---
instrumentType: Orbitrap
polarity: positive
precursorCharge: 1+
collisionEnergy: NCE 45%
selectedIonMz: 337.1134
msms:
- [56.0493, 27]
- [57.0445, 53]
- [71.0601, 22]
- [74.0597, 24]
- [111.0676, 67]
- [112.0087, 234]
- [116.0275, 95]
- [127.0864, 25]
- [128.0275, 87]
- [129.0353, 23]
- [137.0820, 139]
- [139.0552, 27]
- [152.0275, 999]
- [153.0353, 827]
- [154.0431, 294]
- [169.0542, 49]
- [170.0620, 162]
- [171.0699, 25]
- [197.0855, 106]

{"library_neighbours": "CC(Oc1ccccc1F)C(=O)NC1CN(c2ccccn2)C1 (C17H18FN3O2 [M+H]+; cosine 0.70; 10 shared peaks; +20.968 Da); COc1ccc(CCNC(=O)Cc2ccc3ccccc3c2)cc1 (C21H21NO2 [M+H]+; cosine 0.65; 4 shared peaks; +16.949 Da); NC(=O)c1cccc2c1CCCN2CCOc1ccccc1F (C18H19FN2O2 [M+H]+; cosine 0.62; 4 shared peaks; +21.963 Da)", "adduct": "[M+H]+", "formula": "C15H17FN4O2S", "fragments": "170.0620 C8H9FNO2+; 154.0431 C6H8N3S+; 153.0353 C8H6FO2+; 152.0275 C6H6N3S+; 112.0087 C4H4N2S+", "smiles": "C1(NC(=O)C(C)Oc2ccccc2F)CN(c2nnc(C)s2)C1", "name": "2-(2-Fluorophenoxy)-N-[1-(5-methyl-1,3,4-thiadiazol-2-yl)azetidin-3-yl]propanamide"}
